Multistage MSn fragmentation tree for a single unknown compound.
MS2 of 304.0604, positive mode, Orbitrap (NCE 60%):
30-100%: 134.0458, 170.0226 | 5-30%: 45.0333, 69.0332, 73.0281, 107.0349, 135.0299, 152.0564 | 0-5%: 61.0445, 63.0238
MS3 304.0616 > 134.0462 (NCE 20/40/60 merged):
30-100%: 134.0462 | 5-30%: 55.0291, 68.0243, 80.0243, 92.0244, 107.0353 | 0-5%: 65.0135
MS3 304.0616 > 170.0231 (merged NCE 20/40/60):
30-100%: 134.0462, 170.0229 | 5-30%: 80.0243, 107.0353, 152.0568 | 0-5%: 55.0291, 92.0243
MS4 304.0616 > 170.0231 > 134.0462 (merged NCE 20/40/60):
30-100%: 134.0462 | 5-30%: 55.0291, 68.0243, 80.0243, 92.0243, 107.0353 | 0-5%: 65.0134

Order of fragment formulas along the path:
C10H12ClFN5O3+ -(C5H8ClFO3)-> C5H4N5+
C10H12ClFN5O3+ -(C5H7FO3)-> C5H5ClN5+ -(ClH)-> C5H4N5+
The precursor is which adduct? [M+H]+
Which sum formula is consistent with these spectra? C10H11ClFN5O3
Any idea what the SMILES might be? Nc1nc(Cl)nc2c1ncn2C1OC(CO)C(O)C1F
Name: Clofarabine
